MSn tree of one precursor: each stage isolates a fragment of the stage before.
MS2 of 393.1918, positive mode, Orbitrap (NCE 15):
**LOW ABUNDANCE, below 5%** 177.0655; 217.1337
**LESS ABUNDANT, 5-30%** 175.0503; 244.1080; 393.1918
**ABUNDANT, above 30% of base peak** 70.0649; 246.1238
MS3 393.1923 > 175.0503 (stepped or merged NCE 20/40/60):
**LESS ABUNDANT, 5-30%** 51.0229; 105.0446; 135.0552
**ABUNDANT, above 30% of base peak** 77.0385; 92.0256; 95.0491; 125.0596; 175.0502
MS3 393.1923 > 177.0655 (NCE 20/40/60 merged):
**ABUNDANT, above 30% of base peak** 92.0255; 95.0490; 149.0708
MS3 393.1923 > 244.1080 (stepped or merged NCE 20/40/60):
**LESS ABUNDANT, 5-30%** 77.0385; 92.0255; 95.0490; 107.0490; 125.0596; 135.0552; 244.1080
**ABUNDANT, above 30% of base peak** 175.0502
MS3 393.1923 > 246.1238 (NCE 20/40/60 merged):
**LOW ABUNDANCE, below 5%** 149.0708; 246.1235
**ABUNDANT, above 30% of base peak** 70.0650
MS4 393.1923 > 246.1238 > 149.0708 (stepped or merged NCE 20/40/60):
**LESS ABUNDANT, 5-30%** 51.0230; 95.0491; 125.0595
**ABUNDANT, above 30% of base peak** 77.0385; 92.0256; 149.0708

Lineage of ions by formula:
C22H25N4O3+ -(C13H18N2O)-> C9H7N2O2+
C22H25N4O3+ -(C13H16N2O)-> C9H9N2O2+
C22H25N4O3+ -(C9H11NO)-> C13H14N3O2+
C22H25N4O3+ -(C9H9NO)-> C13H16N3O2+ -(C5H7NO)-> C8H9N2O+
Ion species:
[M+H]+
Composition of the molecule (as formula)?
C22H24N4O3
SMILES:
COc1cccc(-c2noc(C3CCCN3C(=O)Nc3cc(C)cc(C)c3)n2)c1
